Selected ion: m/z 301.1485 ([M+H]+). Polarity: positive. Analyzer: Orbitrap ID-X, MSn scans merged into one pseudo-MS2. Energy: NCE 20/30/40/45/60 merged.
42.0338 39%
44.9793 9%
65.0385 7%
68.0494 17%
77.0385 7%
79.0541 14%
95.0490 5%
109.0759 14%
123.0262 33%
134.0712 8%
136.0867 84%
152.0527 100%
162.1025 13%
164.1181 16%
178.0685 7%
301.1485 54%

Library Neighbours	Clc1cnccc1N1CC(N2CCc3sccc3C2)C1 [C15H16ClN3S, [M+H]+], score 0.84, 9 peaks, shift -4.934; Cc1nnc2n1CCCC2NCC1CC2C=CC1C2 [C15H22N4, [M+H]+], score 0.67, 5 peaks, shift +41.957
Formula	C16H20N4S
Precursor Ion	C16H21N4S+
Smiles	n1cnc(N2CC(N3CCc4sccc4C3)C2)c(C)c1C
